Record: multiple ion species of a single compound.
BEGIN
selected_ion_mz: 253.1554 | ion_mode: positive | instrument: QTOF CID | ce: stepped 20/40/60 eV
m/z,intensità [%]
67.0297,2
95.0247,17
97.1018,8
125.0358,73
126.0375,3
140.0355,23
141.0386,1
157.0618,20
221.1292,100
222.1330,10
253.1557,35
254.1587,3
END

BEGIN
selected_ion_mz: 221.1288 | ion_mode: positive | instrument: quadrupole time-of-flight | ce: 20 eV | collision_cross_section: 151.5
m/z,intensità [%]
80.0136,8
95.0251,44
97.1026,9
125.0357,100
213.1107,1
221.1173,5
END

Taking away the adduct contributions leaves 252.1481 from 253.1554 as [M+H]+, 252.1477 from 221.1288 as [M+H-CH3OH]+.
FORMULA: C13H20N2O3
FRAGMENTS: from the [M+H-CH3OH]+ precursor, 125.0357 C5H5N2O2+; 97.1026 C7H13+; 95.0251 C4H3N2O+; 80.0136 C4H2NO+
SMILES: COCc1nocc1C(=O)NC1CCC(C)CC1
